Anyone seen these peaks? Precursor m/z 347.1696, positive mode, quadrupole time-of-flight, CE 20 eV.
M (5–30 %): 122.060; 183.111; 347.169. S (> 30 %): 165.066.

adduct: [M+H]+
neutral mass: 346.1617
fragments: 183.111 C7H14F3N2+; 165.066 C8H9N2O2+; 122.060 C7H8NO+
formula: C15H21F3N4O2
smiles: COc1cccc(CNC(=O)N2CCN(CC(F)(F)F)C(C)C2)n1
